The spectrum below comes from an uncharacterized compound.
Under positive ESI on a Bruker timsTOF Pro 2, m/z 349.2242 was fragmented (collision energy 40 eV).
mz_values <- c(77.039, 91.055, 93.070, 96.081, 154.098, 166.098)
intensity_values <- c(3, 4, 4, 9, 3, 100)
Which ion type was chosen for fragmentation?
[M+H]+
Molecular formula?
C18H28N4O3
SMILES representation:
CCOC1CC(NC(=O)Cn2nc3n(c2=O)CCCCC3)C12CCC2
